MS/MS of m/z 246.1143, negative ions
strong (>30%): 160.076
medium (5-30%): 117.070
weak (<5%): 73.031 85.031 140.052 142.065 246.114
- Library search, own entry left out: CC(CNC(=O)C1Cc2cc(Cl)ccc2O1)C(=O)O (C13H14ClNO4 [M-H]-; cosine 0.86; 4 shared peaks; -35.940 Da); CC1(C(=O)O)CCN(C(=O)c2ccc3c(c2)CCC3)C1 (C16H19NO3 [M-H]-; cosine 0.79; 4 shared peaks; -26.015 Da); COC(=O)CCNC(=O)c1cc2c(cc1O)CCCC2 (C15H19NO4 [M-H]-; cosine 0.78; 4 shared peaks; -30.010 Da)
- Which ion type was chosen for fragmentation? [M-H]-
- Exact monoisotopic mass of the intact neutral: 247.1208
- MolecularFormula: C14H17NO3
- Assign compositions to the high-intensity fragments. 160.076 C10H10NO-; 117.070 C9H9-
- Predicted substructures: carboxylic acid; amide; benzene ring
- Write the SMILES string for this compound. CC(CNC(=O)c1cccc2c1CCC2)C(=O)O
- Name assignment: 3-[(2,3-dihydro-1H-inden-4-yl)formamido]-2-methylpropanoic acid
- Instrument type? Bruker timsTOF Pro 2
- Collision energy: 40 eV
- CCS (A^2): 164.1
